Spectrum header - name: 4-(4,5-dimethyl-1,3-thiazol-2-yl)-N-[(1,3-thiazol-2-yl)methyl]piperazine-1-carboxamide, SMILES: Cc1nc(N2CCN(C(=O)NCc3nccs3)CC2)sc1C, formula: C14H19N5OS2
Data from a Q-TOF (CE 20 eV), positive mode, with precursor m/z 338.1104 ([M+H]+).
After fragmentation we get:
mz 338.1114 intens 58
mz 224.0860 intens 12
mz 198.1065 intens 100
mz 141.0125 intens 32
mz 98.0065 intens 6
